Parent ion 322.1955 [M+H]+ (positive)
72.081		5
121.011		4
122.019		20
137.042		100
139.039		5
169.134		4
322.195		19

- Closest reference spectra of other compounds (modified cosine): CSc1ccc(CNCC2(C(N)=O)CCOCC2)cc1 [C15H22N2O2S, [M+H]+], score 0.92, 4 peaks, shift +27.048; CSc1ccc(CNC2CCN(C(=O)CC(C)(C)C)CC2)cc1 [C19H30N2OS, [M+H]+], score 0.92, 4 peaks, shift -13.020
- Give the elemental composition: C17H27N3OS
- Composition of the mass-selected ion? C17H28N3OS+
- Annotated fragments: 169.134 C9H17N2O+; 137.042 C8H9S+; 122.019 C7H6S+; 121.011 C7H5S+; 72.081 C4H10N+
- Loss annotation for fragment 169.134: C8H11NS
- Translate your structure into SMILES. C1CN(C(=O)NCc2ccc(SC)cc2)CC1CN(C)CC
- Compound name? 3-{[ethyl(methyl)amino]methyl}-N-{[4-(methylsulfanyl)phenyl]methyl}pyrrolidine-1-carboxamide
- MS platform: Bruker timsTOF Pro 2
- Which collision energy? stepped 20/40/60 eV
- Collision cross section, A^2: 172.6
